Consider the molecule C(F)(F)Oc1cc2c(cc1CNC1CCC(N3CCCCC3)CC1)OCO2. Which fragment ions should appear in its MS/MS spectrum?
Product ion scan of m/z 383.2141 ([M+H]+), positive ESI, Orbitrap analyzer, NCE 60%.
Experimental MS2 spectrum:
Ion m/z  RA  assignment
77.039  25  C6H5+
79.054  21  C6H7+
84.081  20  C5H10N+
95.049  40  C6H7O+
97.045  114
135.044  75  C8H7O2+
151.039  913  C8H7O3+
153.035  550  C8H6FO2+
201.036  999  C9H7F2O3+
